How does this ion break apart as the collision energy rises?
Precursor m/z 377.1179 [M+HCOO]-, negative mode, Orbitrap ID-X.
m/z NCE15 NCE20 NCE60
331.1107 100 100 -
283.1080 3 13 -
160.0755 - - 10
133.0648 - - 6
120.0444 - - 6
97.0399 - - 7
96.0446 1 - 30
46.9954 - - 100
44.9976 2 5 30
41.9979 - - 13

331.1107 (C17H19N2O3S-) dominates at low energy and 46.9954 (CH3S-) at high energy.
- Peak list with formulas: 331.1107 C17H19N2O3S-, 283.1080 C16H15N2O3-, 96.0446 C5H6NO-, 46.9954 CH3S-, 41.9979 CNO-
- State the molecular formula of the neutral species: C17H20N2O3S
- Annotated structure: c1(CNC(=O)C(CCSC)NC(=O)c2ccccc2)ccco1
